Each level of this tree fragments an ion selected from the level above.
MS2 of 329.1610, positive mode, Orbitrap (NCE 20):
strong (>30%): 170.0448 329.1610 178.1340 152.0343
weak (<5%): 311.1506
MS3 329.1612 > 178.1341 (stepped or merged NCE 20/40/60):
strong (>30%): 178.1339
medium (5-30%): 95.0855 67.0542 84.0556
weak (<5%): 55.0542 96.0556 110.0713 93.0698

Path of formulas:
C17H21N4O3+ -(C7H5NO3)-> C10H16N3+
Adduct:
[M+H]+
What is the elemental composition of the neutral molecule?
C17H20N4O3
Structure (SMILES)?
c1(C2CC3CCC2C3)cc(NC(=O)c2c(OC)cc[nH]c2=O)n[nH]1
